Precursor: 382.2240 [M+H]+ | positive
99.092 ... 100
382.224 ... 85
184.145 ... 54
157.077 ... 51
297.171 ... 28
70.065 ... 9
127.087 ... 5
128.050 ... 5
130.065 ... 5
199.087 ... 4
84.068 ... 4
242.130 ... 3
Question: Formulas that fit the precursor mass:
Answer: C21H27N5O2 (+0.7 ppm), C13H31N7O4S (+2.4 ppm), C17H35NO6S (-4.7 ppm), C14H32N5O5P (+6.9 ppm); 36 CHNOPSFCl formulas within 10 ppm
Question: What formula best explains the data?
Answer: C21H27N5O2
Question: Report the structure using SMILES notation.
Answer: C1CN(CC(=O)NC2CC2)CCN1C(=O)CCc1cnn(-c2ccccc2)c1
Question: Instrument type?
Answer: Bruker timsTOF Pro 2
Question: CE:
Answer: 20/40/60 eV combined
Question: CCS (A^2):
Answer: 186.9
